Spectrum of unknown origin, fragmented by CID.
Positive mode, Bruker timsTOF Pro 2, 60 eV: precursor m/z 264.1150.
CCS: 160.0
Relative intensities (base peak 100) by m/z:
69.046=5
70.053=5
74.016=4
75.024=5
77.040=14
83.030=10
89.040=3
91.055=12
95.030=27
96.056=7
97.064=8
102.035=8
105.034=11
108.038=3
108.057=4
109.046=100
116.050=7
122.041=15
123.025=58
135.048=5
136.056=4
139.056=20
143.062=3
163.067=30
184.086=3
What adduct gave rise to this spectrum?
[M+H]+
Formula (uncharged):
C13H14FN3O2
Identify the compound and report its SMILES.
COC(=O)C(Nc1cnn(C)c1)c1ccccc1F
